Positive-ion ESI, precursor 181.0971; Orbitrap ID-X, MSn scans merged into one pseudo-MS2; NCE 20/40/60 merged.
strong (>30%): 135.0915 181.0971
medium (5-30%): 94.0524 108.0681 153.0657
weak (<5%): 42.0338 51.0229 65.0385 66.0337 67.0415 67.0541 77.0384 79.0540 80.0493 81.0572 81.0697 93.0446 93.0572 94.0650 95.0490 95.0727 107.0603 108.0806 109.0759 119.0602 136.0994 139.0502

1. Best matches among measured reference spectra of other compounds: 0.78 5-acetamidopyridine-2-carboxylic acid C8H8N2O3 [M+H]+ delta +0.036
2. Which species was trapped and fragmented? [M+H]+
3. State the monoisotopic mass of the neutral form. 180.0899
4. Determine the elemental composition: C9H12N2O2
5. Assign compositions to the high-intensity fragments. 153.0657 C7H9N2O2+, 135.0915 C8H11N2+, 108.0681 C6H8N2+, 94.0650 C6H8N+, 94.0524 C5H6N2+
6. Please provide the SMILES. O=C([O-])C[n+]1c[nH]c2c1CCCC2
